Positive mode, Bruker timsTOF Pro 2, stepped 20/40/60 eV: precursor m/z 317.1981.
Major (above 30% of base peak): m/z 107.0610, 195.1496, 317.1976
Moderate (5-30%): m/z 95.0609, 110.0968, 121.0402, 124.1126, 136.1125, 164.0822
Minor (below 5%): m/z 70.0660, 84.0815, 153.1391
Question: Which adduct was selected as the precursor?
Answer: [M+H]+
Question: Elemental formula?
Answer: C17H24N4O2
Question: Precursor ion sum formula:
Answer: C17H25N4O2+
Question: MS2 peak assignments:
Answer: 195.1496 C11H19N2O+, 164.0822 C8H10N3O+, 124.1126 C8H14N+, 107.0610 C6H7N2+, 95.0609 C5H7N2+
Question: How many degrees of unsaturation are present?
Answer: 8
Question: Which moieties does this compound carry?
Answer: amide, tertiary amine, pyridine, pyrrolidine
Question: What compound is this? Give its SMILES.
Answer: CC(=O)N1CCCC1C1CCCN1CC(=O)Nc1cccnc1
Question: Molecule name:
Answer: 2-{1'-acetyl-[2,2'-bipyrrolidin]-1-yl}-N-(pyridin-3-yl)acetamide
